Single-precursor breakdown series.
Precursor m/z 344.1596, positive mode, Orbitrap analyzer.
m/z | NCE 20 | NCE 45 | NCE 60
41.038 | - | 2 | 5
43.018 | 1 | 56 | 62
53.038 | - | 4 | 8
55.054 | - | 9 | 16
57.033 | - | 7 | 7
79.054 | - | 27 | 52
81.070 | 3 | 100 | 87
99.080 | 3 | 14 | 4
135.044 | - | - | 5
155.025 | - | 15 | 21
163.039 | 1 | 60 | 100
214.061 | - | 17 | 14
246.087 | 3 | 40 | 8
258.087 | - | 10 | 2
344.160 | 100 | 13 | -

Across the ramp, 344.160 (C18H22N3O4+) is the base peak at the low end and 163.039 (C9H7O3+) at the high end.
Q: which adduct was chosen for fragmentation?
[M+H]+
Exercise: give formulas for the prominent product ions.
258.087 C13H12N3O3+; 246.087 C12H12N3O3+; 214.061 C11H8N3O2+; 163.039 C9H7O3+; 99.080 C6H11O+; 81.070 C6H9+; 79.054 C6H7+; 55.054 C4H7+
Q: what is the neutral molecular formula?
C18H21N3O4
Structure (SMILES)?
COC(=O)c1ccc(C(=O)Nc2cnn(CC3CCCCO3)c2)cc1
